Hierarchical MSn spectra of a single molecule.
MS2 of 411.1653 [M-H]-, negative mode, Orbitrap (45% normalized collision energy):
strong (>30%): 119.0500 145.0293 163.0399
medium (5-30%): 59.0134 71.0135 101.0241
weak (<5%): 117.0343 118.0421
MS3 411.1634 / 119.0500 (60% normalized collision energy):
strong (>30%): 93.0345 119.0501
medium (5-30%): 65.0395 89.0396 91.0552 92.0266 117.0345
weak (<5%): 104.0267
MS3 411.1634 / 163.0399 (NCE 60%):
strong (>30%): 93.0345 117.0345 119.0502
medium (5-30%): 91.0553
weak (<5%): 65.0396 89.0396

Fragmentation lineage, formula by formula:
C20H27O9-, minus C12H20O8 gives C8H7O-
C20H27O9-, minus C11H20O6 gives C9H7O3-
Question: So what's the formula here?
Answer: C20H28O9
Question: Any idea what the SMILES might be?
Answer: CC(CC(C)OC1OC(CO)C(O)C(O)C1O)OC(=O)C=Cc1ccc(O)cc1
